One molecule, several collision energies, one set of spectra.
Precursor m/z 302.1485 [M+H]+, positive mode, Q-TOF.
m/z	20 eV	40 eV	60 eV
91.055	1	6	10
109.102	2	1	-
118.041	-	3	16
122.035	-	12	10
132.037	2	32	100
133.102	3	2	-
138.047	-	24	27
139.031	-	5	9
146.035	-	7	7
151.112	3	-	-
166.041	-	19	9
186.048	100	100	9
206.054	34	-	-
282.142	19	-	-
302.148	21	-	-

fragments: 282.142 C14H18F2N3O+; 206.054 C7H7F3N3O+; 186.048 C7H6F2N3O+; 166.041 C7H5FN3O+; 122.035 C5H4N3O+; 91.055 C7H7+
formula: C14H18F3N3O
smiles: O=C(Nc1c[nH]nc1C(F)(F)F)C1CC1C1CCCCC1
